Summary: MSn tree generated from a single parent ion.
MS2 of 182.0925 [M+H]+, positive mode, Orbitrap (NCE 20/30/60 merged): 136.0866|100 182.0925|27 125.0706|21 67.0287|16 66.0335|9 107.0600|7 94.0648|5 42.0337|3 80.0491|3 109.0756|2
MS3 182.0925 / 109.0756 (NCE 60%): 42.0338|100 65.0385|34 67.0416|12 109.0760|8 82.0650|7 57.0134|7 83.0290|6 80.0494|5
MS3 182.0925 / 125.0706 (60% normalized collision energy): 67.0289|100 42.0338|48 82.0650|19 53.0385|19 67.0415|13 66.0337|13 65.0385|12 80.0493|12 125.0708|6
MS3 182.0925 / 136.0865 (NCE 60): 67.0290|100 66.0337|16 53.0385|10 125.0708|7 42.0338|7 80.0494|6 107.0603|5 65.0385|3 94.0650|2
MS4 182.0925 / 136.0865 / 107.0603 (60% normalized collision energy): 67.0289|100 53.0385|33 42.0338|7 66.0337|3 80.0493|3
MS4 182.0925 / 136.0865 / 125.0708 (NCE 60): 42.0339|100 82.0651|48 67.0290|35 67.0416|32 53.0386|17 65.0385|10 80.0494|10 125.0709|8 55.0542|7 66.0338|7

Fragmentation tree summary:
C8H12N3O2+, minus C2H3NO2 gives C6H9N2+
C8H12N3O2+, minus C2H3NO gives C6H9N2O+
C8H12N3O2+, minus CH2O2 gives C7H10N3+, minus CH3N gives C6H7N2+
MolecularFormula: C8H11N3O2. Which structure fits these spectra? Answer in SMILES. Cc1cc(C)nc(NCC(=O)O)n1.
